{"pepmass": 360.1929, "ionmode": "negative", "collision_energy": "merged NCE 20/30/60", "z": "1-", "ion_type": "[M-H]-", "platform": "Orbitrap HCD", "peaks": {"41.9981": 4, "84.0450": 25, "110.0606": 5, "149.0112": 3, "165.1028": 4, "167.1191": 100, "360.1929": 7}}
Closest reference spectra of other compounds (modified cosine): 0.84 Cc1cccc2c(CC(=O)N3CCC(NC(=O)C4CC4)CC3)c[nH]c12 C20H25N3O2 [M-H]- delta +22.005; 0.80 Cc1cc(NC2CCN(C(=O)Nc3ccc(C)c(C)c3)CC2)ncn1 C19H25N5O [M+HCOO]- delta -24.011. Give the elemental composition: C19H27N3O4. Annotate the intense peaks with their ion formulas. 167.1191 C9H15N2O-, 165.1028 C9H13N2O-, 110.0606 C6H8NO-, 84.0450 C4H6NO-, 41.9981 CNO-. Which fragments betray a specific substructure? 41.9981 = cyanate. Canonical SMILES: CCOc1cc(NC(=O)N2CCC(NC(=O)C3CC3)CC2)ccc1OC.
